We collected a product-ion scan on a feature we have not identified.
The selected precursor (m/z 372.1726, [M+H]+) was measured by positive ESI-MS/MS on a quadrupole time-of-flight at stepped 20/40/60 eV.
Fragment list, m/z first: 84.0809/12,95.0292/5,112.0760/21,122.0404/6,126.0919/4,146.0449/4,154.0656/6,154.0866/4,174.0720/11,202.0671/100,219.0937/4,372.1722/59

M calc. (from [M+H]+): 372.1726 - 1.0073 = 371.1653 Da
Mass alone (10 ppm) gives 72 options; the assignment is C20H22FN3O3, error +2.2 ppm, RDBE 11.
Explained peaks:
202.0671 C12H9FNO+, loss of C8H14N2O2
174.0720 C11H9FN+, loss of C9H14N2O3
154.0656 C11H8N+, loss of C9H15FN2O3
112.0760 C6H10NO+, loss of C14H13FN2O2
84.0809 C5H10N+, loss of C15H13FN2O3; tetrahydropyridinium (piperidine type)
The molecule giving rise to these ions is c1(Oc2cccc(F)c2)ccc(CNC(=O)C2CCCN(C(C)=O)C2)cn1 (C20H22FN3O3).
